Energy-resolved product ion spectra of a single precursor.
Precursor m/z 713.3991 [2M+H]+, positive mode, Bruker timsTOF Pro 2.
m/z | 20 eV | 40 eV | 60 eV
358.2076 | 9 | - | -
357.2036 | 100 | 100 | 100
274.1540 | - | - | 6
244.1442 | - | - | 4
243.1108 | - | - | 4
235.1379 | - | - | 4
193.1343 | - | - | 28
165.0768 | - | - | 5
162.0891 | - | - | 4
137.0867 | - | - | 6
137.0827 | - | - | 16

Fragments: 357.2036 C18H25N6O2+; 193.1343 C11H17N2O+; 137.0827 C6H9N4+
Formula: C18H24N6O2
Smiles: COc1ccccc1N1CCN(C(=O)C2Cn3c(C)nnc3CN2)CC1
